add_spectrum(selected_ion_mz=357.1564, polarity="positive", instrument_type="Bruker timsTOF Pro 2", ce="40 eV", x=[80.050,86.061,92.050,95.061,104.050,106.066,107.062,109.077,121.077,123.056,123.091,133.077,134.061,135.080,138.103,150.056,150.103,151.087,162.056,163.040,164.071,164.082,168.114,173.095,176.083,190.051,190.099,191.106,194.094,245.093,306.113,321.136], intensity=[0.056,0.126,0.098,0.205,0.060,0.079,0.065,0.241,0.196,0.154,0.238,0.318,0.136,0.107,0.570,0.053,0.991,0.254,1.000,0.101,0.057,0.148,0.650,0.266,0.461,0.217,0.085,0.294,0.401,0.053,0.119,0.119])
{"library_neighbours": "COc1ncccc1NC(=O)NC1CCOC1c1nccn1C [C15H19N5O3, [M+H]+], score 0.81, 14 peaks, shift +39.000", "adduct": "[M+H]+", "formula": "C18H20N4O4", "fragments": "176.083 C9H10N3O+; 168.114 C8H14N3O+; 162.056 C9H8NO2+; 150.103 C8H12N3+; 138.103 C7H12N3+", "rdbe": "11", "groups": "amide, methoxy, benzene ring, pyrazole", "smiles": "COc1ccc2onc(CC(=O)NC3CCOC3c3ccnn3C)c2c1", "name": "2-(5-methoxy-1,2-benzoxazol-3-yl)-N-[(2S,3S)-2-(1-methyl-1H-pyrazol-5-yl)oxolan-3-yl]acetamide"}
